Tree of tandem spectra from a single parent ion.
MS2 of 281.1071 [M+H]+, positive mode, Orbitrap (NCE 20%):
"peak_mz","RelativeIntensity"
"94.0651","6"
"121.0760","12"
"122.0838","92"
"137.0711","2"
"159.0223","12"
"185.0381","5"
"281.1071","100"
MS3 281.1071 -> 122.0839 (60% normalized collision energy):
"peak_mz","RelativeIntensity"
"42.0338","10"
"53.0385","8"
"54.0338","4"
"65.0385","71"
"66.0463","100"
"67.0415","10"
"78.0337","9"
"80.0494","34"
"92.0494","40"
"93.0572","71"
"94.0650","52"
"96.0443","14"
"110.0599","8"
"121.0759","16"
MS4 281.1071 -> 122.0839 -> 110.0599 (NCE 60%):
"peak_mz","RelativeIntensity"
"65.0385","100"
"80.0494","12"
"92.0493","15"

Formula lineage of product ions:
C12H17N4O2S+ -(C5H7N2O2S)-> C7H10N2+
What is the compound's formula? C12H16N4O2S. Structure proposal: CCn1cc(S(=O)(=O)N(C)c2cccc(C)n2)cn1.
